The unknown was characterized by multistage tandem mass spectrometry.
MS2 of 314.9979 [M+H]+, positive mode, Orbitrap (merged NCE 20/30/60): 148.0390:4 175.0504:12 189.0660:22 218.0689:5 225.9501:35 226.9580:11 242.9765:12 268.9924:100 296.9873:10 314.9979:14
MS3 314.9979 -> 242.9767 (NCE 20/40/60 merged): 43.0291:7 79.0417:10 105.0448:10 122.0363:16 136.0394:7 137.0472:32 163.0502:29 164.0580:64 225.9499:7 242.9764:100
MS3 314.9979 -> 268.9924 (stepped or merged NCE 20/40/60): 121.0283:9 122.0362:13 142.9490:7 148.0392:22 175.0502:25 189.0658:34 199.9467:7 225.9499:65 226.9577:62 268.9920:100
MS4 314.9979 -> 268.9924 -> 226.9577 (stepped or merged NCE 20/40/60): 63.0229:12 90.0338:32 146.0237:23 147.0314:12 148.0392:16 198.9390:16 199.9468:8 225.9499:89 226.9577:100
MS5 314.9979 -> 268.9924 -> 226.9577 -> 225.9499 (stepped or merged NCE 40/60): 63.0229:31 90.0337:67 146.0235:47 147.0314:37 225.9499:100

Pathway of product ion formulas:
C11H12BrN2O4+ -(C3H4O2)-> C8H8BrN2O2+
C11H12BrN2O4+ -(CH2O2)-> C10H10BrN2O2+ -(C2H4N)-> C8H6BrNO2+ -(H)-> C8H5BrNO2+
formula: C11H11BrN2O4
smiles: N(=Cc1cc2c(cc1Br)OCO2)NC(=O)C(C)O
name: N'-[(6-bromo-1,3-benzodioxol-5-yl)methylene]-2-hydroxypropanohydrazide
